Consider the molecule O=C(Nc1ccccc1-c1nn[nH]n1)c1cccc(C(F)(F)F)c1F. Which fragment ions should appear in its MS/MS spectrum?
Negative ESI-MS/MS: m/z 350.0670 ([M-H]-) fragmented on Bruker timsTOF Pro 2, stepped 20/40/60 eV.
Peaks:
MAJOR, 30-100%: 350.0679 [C15H8F4N5O-]	307.0506	274.0492	163.0176 [C7H3F4-]	143.0125 | MODERATE, 5-30%: 234.0361 | MINOR, 0-5%: 254.0427	206.0409	186.0361	92.9959	214.0306
Collision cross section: 172.2
